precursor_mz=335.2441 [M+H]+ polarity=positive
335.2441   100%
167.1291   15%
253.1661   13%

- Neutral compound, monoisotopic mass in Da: 334.2369
- Formulas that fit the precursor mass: C18H30N4O2 (-0.2 ppm), C11H30N10S (-2.2 ppm), C13H31ClN8 (+2.4 ppm), C17H34O6 (+3.8 ppm), C11H27FN10O (+4.5 ppm); 7 CHNOPSFCl formulas within 5 ppm
- What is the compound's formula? C18H30N4O2
- What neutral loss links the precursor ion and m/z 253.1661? C6H10
- Candidate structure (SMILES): CCC(OC1CCCCC1)C(=O)NC(C)c1nnc2n1CCCC2
- MS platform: Orbitrap ID-X
- Collision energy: 20% (normalized)
